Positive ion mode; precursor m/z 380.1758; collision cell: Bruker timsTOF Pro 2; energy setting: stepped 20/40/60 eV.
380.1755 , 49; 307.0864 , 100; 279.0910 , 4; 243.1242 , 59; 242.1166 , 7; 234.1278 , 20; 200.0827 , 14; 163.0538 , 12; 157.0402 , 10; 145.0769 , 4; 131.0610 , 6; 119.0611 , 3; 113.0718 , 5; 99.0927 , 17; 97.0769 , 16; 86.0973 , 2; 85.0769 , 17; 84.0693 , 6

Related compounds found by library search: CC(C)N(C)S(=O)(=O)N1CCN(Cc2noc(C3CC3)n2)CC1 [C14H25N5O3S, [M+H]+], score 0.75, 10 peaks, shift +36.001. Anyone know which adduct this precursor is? [M+H]+. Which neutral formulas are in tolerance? C14H26FN5O4S (-1.1 ppm), C17H25N5O3S (+1.9 ppm), C14H23F6N3O2 (-2.4 ppm), C17H30FNO3S2 (+9.0 ppm); 75 CHNOPSFCl formulas within 10 ppm. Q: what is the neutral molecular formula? C17H25N5O3S. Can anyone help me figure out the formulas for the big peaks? 307.0864 C13H15N4O3S+; 243.1242 C13H15N4O+; 200.0827 C11H10N3O+; 163.0538 C5H11N2O2S+; 157.0402 C9H5N2O+; 99.0927 C5H11N2+; 97.0769 C5H9N2+; 85.0769 C4H9N2+. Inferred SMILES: CCN(CC)S(=O)(=O)N1CCN(CC(=O)Nc2ccc(C#N)cc2)CC1.
